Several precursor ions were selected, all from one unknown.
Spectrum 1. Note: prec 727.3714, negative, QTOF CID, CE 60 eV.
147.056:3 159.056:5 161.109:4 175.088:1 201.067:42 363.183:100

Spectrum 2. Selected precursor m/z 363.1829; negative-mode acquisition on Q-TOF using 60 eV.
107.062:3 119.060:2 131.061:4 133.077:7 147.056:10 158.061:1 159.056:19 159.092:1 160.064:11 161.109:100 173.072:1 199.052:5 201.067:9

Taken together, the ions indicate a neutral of 364.1893 from 727.3714 as [2M-H]-, 364.1902 from 363.1829 as [M-H]-.
{"formula": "C21H24N4O2", "fragments": "from the [M-H]- precursor, 201.067 C11H9N2O2-, 161.109 C10H13N2-, 160.064 C9H8N2O-, 159.056 C9H7N2O-, 147.056 C8H7N2O-", "smiles": "C1CCN(c2cccc(NC(=O)CCc3c(C)[nH]c(=O)c(C#N)c3C)c2)C1"}
